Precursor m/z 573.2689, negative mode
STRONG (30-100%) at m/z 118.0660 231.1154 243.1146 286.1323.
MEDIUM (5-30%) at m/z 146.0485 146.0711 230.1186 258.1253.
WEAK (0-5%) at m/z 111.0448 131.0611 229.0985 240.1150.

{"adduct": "[2M-H]-", "formula": "C14H17N5O2", "precursor_ion": "C28H33N10O4-", "fragments": "286.1323 C14H16N5O2-; 118.0660 C8H8N-", "groups": "amide; benzene ring", "smiles": "O=C(Nc1cccc(Cc2nn[nH]n2)c1)C1CCCCO1", "name": "N-{3-[(2H-1,2,3,4-tetrazol-5-yl)methyl]phenyl}oxane-2-carboxamide", "instrument": "Bruker timsTOF Pro 2", "collision_energy": "60 eV", "ccs": "226.8"}
